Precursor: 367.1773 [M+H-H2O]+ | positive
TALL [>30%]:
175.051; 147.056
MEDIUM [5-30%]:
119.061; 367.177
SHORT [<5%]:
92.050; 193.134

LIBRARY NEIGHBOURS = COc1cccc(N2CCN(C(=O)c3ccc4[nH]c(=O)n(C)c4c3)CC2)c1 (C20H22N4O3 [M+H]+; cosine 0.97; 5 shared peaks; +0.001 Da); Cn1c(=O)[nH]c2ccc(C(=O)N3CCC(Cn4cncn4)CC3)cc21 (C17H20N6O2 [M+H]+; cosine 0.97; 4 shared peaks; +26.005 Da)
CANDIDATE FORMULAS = C14H30Cl2N6O2 (-0.4 ppm), C18H29N2O5P (-2.1 ppm), C20H24N4O4 (+2.2 ppm), C13H29FN6O2S2 (+7.4 ppm), C25H24N2O2 (-8.3 ppm); 83 CHNOPSFCl formulas within 10 ppm
FORMULA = C20H24N4O4
FRAGMENTS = 175.051 C9H7N2O2+; 147.056 C8H7N2O+; 119.061 C7H7N2+; 92.050 C6H6N+
RDBE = 11
GROUPS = ester; amide; methoxy; urea; benzene ring
SMILES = CCc1[nH]c(C(=O)Nc2cccc(N3CCCNC3=O)c2)c(C)c1C(=O)OC
INSTRUMENT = Bruker timsTOF Pro 2
COLLISION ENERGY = 20/40/60 eV combined
CCS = 197.4
